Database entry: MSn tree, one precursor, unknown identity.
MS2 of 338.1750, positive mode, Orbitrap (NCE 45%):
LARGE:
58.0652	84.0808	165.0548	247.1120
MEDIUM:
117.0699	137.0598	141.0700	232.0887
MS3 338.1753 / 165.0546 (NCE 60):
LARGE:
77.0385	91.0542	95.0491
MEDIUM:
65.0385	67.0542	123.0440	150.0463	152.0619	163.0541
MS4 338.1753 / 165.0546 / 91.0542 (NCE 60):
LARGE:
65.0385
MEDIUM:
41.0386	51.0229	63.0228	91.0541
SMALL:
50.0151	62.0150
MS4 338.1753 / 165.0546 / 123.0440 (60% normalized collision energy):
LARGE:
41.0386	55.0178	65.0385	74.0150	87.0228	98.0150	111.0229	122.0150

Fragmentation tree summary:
C21H24NO3+, minus C12H15N gives C9H9O3+, minus C2H2O3 gives C7H7+
C21H24NO3+, minus C12H15N gives C9H9O3+, minus C2H2O gives C7H7O2+
Adduct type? [M+H]+. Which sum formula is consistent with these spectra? C21H23NO3. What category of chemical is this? Organoheterocyclic compounds > Benzoxepines > Dibenzoxepines. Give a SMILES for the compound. CN(C)CCC=C1c2ccccc2COc2ccc(CC(=O)O)cc21. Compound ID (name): Olopatadine.
